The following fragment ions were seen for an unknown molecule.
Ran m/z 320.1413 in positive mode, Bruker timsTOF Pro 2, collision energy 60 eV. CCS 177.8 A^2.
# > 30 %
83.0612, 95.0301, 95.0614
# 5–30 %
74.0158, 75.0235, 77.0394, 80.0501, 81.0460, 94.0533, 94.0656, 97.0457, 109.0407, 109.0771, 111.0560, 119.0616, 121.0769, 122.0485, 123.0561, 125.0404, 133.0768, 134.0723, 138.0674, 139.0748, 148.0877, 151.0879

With [M+H]+ as the ion type, we get M = 320.1413 - 1.0073 = 319.1340.
Taking C16H18FN3O3 from the 44 candidates at 10 ppm (+2.5 ppm error, RDBE 9).
Sub-formulas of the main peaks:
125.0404 C7H6FO+, loss of C9H13N3O2
97.0457 C6H6F+, loss of C10H13N3O3
95.0301 C6H4F+, loss of C10H15N3O3
94.0656 C6H8N+, loss of C10H11FN2O3
83.0612 C4H7N2+, loss of C12H12FNO3
Structural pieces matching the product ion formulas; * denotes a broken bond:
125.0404 *COc1ccc(F)cc1
97.0457 *c1ccc(F)cc1
95.0301 *c1ccc(F)cc1
83.0612 *c1ccnn1C
Record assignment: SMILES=Cn1nccc1C1OCCC1NC(=O)COc1ccc(F)cc1; formula=C16H18FN3O3
